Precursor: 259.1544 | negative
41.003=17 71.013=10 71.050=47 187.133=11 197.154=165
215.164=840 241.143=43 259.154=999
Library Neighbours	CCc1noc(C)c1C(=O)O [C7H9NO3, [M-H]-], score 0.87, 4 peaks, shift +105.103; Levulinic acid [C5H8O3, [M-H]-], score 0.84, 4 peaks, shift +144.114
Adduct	[M-H]-
Neutral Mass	260.1624
Candidate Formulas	C7H17FN10 (-1.9 ppm), C14H25FOS (+2.5 ppm), C13H24O5 (-2.7 ppm), C9H20F4N4 (-2.8 ppm)
Formula	C13H24O5
Neutral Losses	H2O (water) to 241.143; CO2 (carbon dioxide) to 215.164
Smiles	CC(O)CCCCCCC(CCC(=O)O)C(=O)O
Instrument	Orbitrap ID-X
Collision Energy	merged NCE 20/30/60
